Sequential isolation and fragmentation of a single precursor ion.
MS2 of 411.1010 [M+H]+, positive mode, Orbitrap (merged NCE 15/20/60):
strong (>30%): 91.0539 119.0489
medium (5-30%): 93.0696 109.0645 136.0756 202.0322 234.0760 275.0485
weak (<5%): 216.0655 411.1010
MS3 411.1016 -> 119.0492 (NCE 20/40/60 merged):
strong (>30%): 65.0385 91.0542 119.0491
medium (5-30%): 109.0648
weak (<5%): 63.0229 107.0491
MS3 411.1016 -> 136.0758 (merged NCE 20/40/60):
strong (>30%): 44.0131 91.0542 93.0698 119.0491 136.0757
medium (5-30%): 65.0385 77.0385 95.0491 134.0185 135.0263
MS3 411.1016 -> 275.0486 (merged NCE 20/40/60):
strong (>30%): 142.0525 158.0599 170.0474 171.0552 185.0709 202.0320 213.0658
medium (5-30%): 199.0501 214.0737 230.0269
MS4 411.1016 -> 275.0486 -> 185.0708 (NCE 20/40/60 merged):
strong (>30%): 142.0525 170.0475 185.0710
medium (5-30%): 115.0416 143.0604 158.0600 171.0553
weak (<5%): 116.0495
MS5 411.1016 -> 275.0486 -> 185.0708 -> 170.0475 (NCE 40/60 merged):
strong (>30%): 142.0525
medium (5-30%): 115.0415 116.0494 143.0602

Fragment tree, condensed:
C21H19N2O5S+ -(C13H12N2O4S)-> C8H7O+
C21H19N2O5S+ -(C13H9NO4S)-> C8H10NO+
C21H19N2O5S+ -(C8H8O2)-> C13H11N2O3S+
What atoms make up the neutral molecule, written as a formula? C21H18N2O5S
Which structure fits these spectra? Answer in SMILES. COc1ccc(-c2ccc(C(=O)O)o2)c(NC(=S)NC(=O)c2ccccc2C)c1
